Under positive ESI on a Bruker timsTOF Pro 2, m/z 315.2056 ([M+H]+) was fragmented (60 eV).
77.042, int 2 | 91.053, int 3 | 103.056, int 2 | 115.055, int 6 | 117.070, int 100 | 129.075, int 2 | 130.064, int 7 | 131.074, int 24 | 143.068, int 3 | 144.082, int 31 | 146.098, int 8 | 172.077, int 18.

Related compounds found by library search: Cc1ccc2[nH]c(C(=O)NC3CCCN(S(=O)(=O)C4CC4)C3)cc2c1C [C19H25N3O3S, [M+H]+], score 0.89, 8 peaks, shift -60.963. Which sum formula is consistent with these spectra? C19H26N2O2. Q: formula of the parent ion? C19H27N2O2+. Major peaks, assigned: 172.077 C11H10NO+, 146.098 C10H12N+, 144.082 C10H10N+, 131.074 C9H9N+, 130.064 C9H8N+, 115.055 C9H7+. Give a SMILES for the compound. Cc1ccc2[nH]c(C(=O)NCCCC3CCCCO3)cc2c1C. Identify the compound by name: 4,5-dimethyl-N-[3-(oxan-2-yl)propyl]-1H-indole-2-carboxamide.
